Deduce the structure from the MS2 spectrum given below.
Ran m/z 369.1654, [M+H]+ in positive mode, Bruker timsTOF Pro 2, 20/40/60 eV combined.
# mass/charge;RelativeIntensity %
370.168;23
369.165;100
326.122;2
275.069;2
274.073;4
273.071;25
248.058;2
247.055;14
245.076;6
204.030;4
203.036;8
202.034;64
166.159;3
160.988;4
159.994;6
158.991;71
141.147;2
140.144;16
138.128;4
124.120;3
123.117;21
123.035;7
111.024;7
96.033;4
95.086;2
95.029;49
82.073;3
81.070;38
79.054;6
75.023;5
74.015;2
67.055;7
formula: C18H25FN2O3S
smiles: CC(NS(=O)(=O)c1ccccc1F)C(=O)N1C(C)CC2CCCCC21
